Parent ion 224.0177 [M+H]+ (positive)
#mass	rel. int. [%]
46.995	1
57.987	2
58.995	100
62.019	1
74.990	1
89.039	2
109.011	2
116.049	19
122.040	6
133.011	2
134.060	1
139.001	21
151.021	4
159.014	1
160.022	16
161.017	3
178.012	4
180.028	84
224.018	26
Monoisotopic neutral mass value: 223.0103
What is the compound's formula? C10H6FNO2S
Report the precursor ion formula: C10H7FNO2S+
List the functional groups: carboxylic acid; benzene ring; thiazole; aryl fluoride
SMILES: O=C(O)c1cnc(-c2ccccc2F)s1
Instrument: Orbitrap ID-X
Energy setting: NCE 45
